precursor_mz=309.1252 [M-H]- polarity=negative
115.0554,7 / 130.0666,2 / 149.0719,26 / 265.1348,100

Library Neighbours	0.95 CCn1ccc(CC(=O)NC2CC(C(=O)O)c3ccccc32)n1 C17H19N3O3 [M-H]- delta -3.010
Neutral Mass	310.1317
Formula	C18H18N2O3
Precursor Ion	C18H17N2O3-
Smiles	CCc1ccnc(C(=O)NC2CC(C(=O)O)c3ccccc32)c1
Instrument	Bruker timsTOF Pro 2
Collision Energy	20 eV
Ccs	246.1
